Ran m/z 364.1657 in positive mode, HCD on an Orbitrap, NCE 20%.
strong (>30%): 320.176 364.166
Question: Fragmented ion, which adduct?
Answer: [M+H]+
Question: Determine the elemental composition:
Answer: C21H21N3O3
Question: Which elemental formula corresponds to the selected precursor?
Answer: C21H22N3O3+
Question: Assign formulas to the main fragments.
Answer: 320.176 C20H22N3O+
Question: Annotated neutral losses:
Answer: CO2 (carbon dioxide) to 320.176
Question: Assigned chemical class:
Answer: Organoheterocyclic compounds > Quinolines and derivatives > Quinoline carboxylic acids
Question: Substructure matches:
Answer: carboxylic acid; benzene ring; pyridine
Question: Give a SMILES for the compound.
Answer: CNc1ncc(-c2ccc3c(=O)c(C(=O)O)cn(C4CC4)c3c2C)cc1C
Question: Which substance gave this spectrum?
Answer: Ozenoxacin
